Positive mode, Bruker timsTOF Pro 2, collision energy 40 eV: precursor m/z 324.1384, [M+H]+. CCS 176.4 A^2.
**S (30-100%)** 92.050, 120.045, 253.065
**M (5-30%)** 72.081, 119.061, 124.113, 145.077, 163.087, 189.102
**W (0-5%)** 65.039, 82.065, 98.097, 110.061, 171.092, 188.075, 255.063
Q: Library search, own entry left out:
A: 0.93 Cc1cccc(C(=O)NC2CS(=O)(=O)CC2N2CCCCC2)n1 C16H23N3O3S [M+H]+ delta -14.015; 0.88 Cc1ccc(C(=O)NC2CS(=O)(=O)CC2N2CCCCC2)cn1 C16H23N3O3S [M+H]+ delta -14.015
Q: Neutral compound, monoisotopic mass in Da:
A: 323.1304
Q: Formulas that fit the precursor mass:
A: C15H21N3O3S (+2.4 ppm), C11H20F2N5O2P (-3.5 ppm), C18H17F4N (+4.4 ppm), C10H21F4N3O2S (+6.4 ppm), C12H25N3O3S2 (-8.1 ppm); 42 CHNOPSFCl formulas within 10 ppm
Q: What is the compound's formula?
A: C15H21N3O3S
Q: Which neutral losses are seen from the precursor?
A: C4H9N (pyrrolidine) to 253.065
Q: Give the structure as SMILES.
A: Cc1cccc(C(=O)NC2CS(=O)(=O)CC2N2CCCC2)n1
